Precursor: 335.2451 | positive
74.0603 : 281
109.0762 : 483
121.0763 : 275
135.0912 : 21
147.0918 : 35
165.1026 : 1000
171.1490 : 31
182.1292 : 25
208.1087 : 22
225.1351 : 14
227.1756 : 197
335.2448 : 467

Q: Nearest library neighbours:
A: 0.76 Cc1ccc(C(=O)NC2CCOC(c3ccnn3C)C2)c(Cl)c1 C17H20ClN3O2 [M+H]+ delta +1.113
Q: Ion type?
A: [M+H]+
Q: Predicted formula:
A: C18H30N4O2
Q: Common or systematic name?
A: 3-(3-tert-butylcyclobutyl)-1-[2-(1-methyl-1H-pyrazol-5-yl)oxan-4-yl]urea
Q: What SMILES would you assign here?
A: Cn1nccc1C1CC(NC(=O)NC2CC(C(C)(C)C)C2)CCO1
Q: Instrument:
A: Bruker timsTOF Pro 2
Q: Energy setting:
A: 20 eV
Q: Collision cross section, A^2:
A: 195.5
